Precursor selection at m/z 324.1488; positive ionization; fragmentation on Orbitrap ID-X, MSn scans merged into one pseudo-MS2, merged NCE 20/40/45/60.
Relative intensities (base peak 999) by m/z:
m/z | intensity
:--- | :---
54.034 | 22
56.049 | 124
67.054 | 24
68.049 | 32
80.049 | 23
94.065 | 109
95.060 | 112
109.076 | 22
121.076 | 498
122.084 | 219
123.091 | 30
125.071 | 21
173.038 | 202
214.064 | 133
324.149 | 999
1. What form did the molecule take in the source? [M+H]+
2. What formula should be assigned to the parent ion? C14H22N5O2S+
3. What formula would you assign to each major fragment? 173.038 C6H9N2O2S+; 122.084 C7H10N2+; 121.076 C7H9N2+
4. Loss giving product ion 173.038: C8H13N3
5. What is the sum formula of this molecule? C14H21N5O2S
6. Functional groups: sulfonamide; pyrazole
7. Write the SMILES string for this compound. c1nn(CC2CN(S(=O)(=O)c3c(C)nn(C)c3C)C2)cc1C
